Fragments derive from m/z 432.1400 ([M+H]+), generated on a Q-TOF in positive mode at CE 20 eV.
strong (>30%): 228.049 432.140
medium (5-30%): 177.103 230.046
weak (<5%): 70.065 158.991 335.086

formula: C21H22FN3O4S
smiles: O=C(Nc1ccc(N2CCCC2=O)cc1)C1CCCN1S(=O)(=O)c1ccc(F)cc1
